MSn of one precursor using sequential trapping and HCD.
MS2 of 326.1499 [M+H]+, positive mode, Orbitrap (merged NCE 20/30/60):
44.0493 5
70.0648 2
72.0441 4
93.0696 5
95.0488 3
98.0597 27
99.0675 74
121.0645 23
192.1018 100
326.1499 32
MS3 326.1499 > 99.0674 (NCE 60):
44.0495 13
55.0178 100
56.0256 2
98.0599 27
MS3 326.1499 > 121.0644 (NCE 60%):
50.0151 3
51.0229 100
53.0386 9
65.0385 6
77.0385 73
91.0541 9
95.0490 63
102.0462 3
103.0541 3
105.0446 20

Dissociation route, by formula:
C18H20N3O3+ -(C13H11N2O2)-> C5H9NO+
C18H20N3O3+ -(C10H11N3O2)-> C8H9O+
{"formula": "C18H19N3O3", "smiles": "CC(Oc1ccccc1)C(=O)NCCn1cc(-c2ccoc2)cn1"}
